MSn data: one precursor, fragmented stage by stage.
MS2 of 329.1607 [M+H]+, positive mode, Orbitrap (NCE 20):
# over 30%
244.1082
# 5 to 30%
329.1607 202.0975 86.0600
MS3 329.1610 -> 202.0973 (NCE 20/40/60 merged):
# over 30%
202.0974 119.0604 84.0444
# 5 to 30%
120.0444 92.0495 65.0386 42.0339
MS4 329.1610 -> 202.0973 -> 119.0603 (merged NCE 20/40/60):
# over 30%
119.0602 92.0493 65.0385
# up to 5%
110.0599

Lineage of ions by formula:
C17H21N4O3+ -(C6H9NO2)-> C11H12N3O+
1. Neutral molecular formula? C17H20N4O3
2. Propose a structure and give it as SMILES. Cc1cc(=O)nc(-c2ccc(NC(=O)CC3COCCN3)cc2)[nH]1
3. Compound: N-[4-(4-methyl-6-oxo-1,6-dihydropyrimidin-2-yl)phenyl]-2-(morpholin-3-yl)acetamide
